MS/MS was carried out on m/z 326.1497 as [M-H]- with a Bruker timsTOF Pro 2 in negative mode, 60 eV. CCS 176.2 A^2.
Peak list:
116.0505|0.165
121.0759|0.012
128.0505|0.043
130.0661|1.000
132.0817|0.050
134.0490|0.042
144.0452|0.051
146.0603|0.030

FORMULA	C18H21N3O3
SMILES	n1c(C)c(CC(=O)N2CC(CC(=O)O)c3ccccc32)c(C)n1C
NAME	2-{1-[2-(1,3,5-trimethyl-1H-pyrazol-4-yl)acetyl]-2,3-dihydro-1H-indol-3-yl}acetic acid
